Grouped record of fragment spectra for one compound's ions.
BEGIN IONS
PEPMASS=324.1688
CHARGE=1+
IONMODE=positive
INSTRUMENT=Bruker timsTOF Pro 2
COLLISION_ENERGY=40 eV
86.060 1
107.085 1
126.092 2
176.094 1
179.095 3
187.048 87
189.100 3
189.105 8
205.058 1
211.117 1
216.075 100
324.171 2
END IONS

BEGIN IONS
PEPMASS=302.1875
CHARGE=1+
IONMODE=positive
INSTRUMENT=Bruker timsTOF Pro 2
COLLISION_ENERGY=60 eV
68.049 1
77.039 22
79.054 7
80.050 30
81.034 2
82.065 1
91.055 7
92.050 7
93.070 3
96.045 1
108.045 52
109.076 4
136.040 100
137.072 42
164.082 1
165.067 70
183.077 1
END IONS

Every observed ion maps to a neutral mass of 301.1796 from 324.1688 as [M+Na]+, 301.1802 from 302.1875 as [M+H]+.
{"formula": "C17H23N3O2", "fragments": "from the [M+H]+ precursor, 165.067 C8H9N2O2+, 137.072 C7H9N2O+, 136.040 C7H6NO2+, 108.045 C6H6NO+, 80.050 C5H6N+", "smiles": "Cc1nn(C)c(=O)c(C(=O)N2CC(C3CC3)C2C2CC2)c1C"}
